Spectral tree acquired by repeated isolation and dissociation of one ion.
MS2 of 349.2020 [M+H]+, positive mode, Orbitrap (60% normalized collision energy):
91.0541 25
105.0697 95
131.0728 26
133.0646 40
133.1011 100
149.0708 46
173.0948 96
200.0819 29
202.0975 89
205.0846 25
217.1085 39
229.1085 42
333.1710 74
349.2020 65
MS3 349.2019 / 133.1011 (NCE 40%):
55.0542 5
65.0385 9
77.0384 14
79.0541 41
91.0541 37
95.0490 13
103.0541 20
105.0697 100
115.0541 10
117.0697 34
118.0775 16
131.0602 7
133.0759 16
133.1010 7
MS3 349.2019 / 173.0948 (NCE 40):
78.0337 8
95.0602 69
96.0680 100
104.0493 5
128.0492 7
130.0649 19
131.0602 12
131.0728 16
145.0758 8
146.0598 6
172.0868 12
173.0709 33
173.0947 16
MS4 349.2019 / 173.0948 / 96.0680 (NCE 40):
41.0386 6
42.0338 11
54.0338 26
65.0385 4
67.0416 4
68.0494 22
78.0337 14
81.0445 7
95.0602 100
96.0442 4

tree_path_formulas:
C21H25N4O+, minus C11H12N4O gives C10H13+
C21H25N4O+, minus C11H14NO gives C10H11N3+, minus C5H3N gives C5H8N2+
Which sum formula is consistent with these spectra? C21H24N4O. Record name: 6-(3,5-DIMETHYL-1H-PYRAZOL-1-YL)-N-{[4-(PROPAN-2-YL)PHENYL]METHYL}PYRIDINE-3-CARBOXAMIDE. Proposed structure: Cc1cc(C)n(-c2ccc(C(=O)NCc3ccc(C(C)C)cc3)cn2)n1.
